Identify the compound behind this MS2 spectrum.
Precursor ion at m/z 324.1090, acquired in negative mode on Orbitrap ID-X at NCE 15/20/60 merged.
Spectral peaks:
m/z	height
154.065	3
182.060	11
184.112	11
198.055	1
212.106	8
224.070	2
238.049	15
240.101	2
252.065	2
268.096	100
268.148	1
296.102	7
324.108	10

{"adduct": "[M-H]-", "formula": "C16H15N5O3", "groups": "ketone, phenol, benzene ring, pyridine", "smiles": "CC1n2c(=O)c(C(=O)c3nn[nH]n3)c(O)c3cccc(c32)C1(C)C"}
